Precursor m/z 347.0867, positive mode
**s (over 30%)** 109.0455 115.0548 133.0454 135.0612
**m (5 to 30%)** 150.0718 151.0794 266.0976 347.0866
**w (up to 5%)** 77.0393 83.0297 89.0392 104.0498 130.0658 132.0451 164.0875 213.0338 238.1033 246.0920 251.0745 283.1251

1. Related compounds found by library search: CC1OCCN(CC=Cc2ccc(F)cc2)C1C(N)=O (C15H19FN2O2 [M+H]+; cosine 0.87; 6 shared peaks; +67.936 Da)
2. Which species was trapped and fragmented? [M+H]+
3. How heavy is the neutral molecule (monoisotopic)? 346.0787
4. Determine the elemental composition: C17H15FN2O3S
5. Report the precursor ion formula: C17H16FN2O3S+
6. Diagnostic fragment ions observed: 109.0455 = fluorobenzyl
7. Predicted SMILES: O=S(=O)(Cc1noc2ccccc12)NC1(c2ccccc2F)CC1
8. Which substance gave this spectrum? 1-(1,2-benzoxazol-3-yl)-N-[1-(2-fluorophenyl)cyclopropyl]methanesulfonamide
9. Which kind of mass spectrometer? Bruker timsTOF Pro 2
10. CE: stepped 20/40/60 eV
11. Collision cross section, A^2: 171.1
